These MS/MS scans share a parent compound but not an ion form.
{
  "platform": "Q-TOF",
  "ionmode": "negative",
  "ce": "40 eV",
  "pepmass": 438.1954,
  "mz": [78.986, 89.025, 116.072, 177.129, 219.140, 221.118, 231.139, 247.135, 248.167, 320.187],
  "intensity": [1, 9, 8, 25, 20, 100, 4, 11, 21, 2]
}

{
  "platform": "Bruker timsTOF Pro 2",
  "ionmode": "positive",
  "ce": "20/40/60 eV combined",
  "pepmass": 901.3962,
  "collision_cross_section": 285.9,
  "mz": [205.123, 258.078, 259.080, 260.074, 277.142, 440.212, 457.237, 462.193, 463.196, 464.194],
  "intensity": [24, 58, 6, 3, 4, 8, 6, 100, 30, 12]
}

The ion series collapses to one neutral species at 439.2027 from 438.1954 as [M-H]-, 439.2035 from 901.3962 as [2M+Na]+.
Q: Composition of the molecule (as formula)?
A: C22H33NO6S
Q: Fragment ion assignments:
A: from the [2M+Na]+ precursor, 462.193 C22H33NNaO6S+; 277.142 C16H21O4+; 258.078 C9H17NNaO4S+; 205.123 C13H17O2+
Q: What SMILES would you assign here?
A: CCN(C(=O)C(C)OC(=O)c1cc(C(C)C)cc(C(C)C)c1O)C1CCS(=O)(=O)C1
